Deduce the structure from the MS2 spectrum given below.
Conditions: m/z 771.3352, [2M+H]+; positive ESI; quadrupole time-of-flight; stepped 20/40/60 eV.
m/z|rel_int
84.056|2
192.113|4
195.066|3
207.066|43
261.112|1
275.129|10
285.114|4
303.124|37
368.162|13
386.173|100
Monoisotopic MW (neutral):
385.1638
Formula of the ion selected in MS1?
C40H47N6O10+
Fragment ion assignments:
386.173 C20H24N3O5+, 368.162 C20H22N3O4+, 192.113 C10H14N3O+
Fragment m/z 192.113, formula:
C10H14N3O+
Elemental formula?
C20H23N3O5
How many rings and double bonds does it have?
11
Structural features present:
lactone, amide, phenol, methoxy, benzene ring, pyrazole
Proposed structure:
COc1c(C)c2c(c(O)c1CC=C(C)CCC(=O)Nc1cn[nH]c1)C(=O)OC2
